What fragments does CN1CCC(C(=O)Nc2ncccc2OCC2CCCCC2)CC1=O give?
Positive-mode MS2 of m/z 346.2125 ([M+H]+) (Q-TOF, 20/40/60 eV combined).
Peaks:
mz 346.2134 intens 999 = C19H28N3O3+ | mz 140.0710 intens 982 = C7H10NO2+ | mz 111.0556 intens 376 = C5H7N2O+ | mz 112.0761 intens 180 = C6H10NO+ | mz 207.1496 intens 157 = C12H19N2O+ | mz 250.1194 intens 69 = C12H16N3O3+.
